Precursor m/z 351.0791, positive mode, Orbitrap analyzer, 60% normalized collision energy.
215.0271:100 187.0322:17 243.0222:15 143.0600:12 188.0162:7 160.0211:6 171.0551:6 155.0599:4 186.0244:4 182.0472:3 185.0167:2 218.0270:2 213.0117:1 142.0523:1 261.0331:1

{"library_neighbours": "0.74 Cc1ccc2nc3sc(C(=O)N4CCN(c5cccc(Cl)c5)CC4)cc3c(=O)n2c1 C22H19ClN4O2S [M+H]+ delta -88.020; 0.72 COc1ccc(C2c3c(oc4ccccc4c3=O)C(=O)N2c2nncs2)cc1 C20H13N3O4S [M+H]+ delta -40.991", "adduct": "[M+H]+", "formula": "C19H14N2O3S", "fragments": "243.0222 C12H7N2O2S+, 215.0271 C11H7N2OS+, 187.0322 C10H7N2S+", "name": "3-methylphenyl 3-amino-6-(2-furyl)thieno[2,3-b]pyridine-2-carboxylate", "smiles": "Cc1cccc(OC(=O)c2sc3nc(-c4ccco4)ccc3c2N)c1"}
